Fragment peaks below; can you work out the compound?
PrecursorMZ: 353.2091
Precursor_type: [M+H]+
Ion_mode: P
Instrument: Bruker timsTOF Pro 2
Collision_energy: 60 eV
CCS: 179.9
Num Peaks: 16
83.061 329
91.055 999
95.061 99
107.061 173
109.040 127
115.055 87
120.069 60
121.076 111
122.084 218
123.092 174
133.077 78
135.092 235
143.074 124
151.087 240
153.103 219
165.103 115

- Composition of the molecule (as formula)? C19H24N6O
- Predicted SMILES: C(NCc1cnnn1Cc1ccccc1)C1CCOC1c1nccn1C
- Name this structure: [(1-benzyl-1H-1,2,3-triazol-5-yl)methyl]({[(2R,3S)-2-(1-methyl-1H-imidazol-2-yl)oxolan-3-yl]methyl})amine
